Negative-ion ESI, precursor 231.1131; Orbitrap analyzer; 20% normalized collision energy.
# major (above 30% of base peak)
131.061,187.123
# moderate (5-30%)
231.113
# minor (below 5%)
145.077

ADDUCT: [M-H]-
FORMULA: C13H16N2O2
SMILES: Cc1nc2ccccc2n1C(C(=O)O)C(C)C
NAME: 3-methyl-2-(2-methyl-1H-1,3-benzodiazol-1-yl)butanoic acid
